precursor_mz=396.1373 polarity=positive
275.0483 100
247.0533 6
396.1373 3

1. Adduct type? [M+H]+
2. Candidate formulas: C21H21N3O3S (-0.9 ppm), C19H15F2N7O (-1.5 ppm), C11H27FN3O7PS (+2.2 ppm), C16H21F4N3O2S (+2.4 ppm), C15H23ClF5NO3 (+3.4 ppm); 65 CHNOPSFCl formulas within 5 ppm
3. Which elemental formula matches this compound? C21H21N3O3S
4. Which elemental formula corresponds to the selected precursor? C21H22N3O3S+
5. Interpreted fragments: 275.0483 C13H11N2O3S+, 247.0533 C12H11N2O2S+
6. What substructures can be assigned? amide; methoxy; thioether; benzene ring
7. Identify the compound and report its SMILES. COc1ccccc1-n1ccnc(SCC(=O)Nc2cc(C)ccc2C)c1=O
8. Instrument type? Orbitrap ID-X
9. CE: NCE 15
